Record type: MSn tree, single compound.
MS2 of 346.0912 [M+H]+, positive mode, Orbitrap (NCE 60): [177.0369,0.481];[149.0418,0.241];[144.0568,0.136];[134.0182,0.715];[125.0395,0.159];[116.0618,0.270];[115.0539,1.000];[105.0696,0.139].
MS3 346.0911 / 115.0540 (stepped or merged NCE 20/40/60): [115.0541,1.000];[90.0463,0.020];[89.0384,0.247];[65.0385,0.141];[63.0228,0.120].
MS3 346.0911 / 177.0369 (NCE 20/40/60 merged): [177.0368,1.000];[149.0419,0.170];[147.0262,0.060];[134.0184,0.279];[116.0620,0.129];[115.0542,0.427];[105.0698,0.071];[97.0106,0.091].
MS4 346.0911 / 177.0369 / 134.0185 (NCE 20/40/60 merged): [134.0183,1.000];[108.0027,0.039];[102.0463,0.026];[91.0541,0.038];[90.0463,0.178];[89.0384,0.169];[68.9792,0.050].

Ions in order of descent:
C18H17FNO3S+, minus C8H8FNO2 gives C10H9OS+, minus C2H3O gives C8H6S+
FORMULA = C18H16FNO3S
SMILES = O=C(COc1ccccc1F)NCCc1ccc(-c2ccoc2)s1
